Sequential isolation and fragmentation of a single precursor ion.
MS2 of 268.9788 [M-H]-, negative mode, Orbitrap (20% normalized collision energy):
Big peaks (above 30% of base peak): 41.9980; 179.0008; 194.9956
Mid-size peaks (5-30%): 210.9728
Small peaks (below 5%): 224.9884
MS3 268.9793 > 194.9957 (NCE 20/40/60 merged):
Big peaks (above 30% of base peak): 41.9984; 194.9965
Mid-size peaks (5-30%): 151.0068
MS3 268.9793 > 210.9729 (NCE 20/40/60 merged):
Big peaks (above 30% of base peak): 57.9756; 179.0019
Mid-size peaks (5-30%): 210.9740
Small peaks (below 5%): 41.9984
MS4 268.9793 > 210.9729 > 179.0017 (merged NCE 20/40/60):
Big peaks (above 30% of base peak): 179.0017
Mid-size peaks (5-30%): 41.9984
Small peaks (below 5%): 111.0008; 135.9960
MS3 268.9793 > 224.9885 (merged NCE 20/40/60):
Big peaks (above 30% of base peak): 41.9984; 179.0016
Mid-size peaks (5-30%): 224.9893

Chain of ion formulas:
C10H6ClN2O3S- -(C2H2O2)-> C8H4ClN2OS- -(S)-> C8H4ClN2O-
C10H6ClN2O3S- -(CO2)-> C9H6ClN2OS-
Formula	C10H7ClN2O3S
Smiles	O=C(O)CSc1nnc(-c2ccc(Cl)cc2)o1
